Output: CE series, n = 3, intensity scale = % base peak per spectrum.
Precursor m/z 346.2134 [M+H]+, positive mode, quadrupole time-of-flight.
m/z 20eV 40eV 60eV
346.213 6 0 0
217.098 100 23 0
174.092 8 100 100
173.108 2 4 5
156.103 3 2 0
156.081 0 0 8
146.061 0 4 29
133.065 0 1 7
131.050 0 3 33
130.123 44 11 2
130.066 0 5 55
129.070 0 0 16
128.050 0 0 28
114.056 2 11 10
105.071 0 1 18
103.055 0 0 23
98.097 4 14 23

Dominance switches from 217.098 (C12H13N2O2+) to 174.092 (C11H12NO+) across the collision energy range.
1. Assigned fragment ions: 217.098 C12H13N2O2+; 174.092 C11H12NO+; 146.061 C9H8NO+; 131.050 C9H7O+; 130.123 C7H16NO+; 130.066 C9H8N+; 129.070 C10H9+; 128.050 C9H6N+
2. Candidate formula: C19H27N3O3
3. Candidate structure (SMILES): COC1CCN(C(=O)NCCN2CCc3ccccc3C2=O)C(C)C1
